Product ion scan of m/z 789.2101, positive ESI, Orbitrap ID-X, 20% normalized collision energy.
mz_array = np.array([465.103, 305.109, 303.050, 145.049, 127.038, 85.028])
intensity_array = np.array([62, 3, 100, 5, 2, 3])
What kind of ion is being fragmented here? [M+H]+
Based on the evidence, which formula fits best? C33H40O22
What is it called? Quercetin 3-O-beta-D-glucose-7-O-beta-D-gentiobioside
2D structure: c1(O)cc(OC2OC(COC3OC(CO)C(O)C(O)C3O)C(O)C(O)C2O)cc2oc(-c3ccc(O)c(O)c3)c(OC3OC(CO)C(O)C(O)C3O)c(=O)c12
